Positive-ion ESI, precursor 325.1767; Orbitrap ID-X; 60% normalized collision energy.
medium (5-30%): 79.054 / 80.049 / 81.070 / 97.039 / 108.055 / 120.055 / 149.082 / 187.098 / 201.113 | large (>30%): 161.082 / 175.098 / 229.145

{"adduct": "[M+H]+", "formula": "C17H20N6O", "smiles": "Cc1cc(N2CCCC(COc3ncccn3)C2)n2nccc2n1", "name": "2-[(1-{5-methylpyrazolo[1,5-a]pyrimidin-7-yl}piperidin-3-yl)methoxy]pyrimidine"}
